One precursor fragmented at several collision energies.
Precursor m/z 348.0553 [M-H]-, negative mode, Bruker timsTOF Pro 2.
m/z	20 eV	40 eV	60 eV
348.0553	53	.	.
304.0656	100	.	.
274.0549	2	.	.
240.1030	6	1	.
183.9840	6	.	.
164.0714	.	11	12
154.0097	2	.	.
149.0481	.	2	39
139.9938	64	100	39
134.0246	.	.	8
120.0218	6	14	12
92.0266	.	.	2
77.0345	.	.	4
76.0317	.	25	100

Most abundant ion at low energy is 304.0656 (C15H14NO4S-); at high energy it is 76.0317 (C6H4-).
formula	C16H15NO6S
smiles	COc1ccc2c(c1)N(S(=O)(=O)c1ccc(C(=O)O)cc1)CCO2
